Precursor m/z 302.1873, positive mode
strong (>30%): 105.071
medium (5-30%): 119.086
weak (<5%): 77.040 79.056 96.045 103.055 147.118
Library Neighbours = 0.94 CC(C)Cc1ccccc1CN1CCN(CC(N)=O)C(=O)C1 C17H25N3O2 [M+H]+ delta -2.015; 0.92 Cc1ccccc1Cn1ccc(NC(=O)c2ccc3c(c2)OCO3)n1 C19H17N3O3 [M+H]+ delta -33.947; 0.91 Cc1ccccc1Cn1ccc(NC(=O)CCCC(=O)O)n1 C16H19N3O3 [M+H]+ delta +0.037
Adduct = [M+H]+
Formula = C17H23N3O2
Smiles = CC(C)C(NC(=O)NCc1cc(C)no1)c1ccccc1C
Instrument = Bruker timsTOF Pro 2
Collision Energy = 40 eV
